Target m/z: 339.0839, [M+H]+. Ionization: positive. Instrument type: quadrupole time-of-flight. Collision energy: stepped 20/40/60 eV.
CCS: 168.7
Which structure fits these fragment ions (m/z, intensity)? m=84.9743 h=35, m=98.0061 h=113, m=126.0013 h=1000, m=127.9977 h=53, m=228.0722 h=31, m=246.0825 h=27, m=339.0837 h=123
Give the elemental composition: C15H18N2O3S2
Connectivity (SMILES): c1cccc(N(CC)C(=O)c2csc(C)n2)c1S(=O)(=O)CC
